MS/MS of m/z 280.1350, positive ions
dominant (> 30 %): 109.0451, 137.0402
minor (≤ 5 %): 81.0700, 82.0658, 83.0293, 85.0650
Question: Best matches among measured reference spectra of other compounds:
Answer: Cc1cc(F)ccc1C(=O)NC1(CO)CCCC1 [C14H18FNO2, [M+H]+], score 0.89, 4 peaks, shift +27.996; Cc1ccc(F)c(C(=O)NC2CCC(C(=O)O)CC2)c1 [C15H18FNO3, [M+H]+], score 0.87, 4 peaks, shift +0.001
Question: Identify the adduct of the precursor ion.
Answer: [M+H]+
Question: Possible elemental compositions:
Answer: C12H19F2NO4 (-1.8 ppm), C15H18FNO3 (+2.3 ppm), C8H15F2N7O2 (+7.9 ppm), C13H18ClN5 (+9.5 ppm); 18 CHNOPSFCl formulas within 10 ppm
Question: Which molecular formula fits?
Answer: C15H18FNO3
Question: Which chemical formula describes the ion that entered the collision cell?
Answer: C15H19FNO3+
Question: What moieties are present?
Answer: carboxylic acid; amide; benzene ring; piperidine; aryl fluoride
Question: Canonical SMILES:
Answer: Cc1c(F)cccc1C(=O)N1CCC(CC(=O)O)CC1
Question: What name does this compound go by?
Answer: 2-[1-(3-fluoro-2-methylbenzoyl)piperidin-4-yl]acetic acid
Question: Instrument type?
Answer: Bruker timsTOF Pro 2
Question: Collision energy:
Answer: 40 eV
Question: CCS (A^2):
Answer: 162.9
